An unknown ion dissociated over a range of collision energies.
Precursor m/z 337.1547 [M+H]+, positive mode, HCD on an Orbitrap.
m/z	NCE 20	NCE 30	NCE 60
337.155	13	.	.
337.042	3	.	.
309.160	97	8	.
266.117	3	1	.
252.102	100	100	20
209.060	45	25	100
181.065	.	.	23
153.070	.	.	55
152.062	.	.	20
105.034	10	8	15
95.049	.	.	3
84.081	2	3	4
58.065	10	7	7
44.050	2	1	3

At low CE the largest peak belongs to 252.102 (C16H14NO2+); by high CE, 209.060 (C14H9O2+) is largest.
Q: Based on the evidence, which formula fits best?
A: C20H20N2O3
Q: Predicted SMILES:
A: c1cccc(C(=O)c2ccc(C(=O)N3CCNC(=O)C3(C)C)cc2)c1
